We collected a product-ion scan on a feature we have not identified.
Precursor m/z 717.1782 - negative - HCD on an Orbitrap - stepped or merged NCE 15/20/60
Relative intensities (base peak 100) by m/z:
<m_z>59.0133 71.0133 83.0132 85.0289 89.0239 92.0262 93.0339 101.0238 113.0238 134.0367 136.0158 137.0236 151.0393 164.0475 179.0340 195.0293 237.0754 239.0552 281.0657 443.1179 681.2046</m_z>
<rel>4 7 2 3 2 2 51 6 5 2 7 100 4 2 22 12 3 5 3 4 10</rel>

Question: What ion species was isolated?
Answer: [M+Cl]-
Question: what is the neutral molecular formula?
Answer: C31H38O17
Question: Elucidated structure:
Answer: COc1cc(C=CC(=O)OC2C(O)C(CO)OC2(CO)OC2OC(COC(=O)c3ccc(O)cc3)C(O)C(O)C2O)cc(OC)c1OC
Question: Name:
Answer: Tenuifoliside A
Question: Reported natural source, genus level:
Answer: Polygala
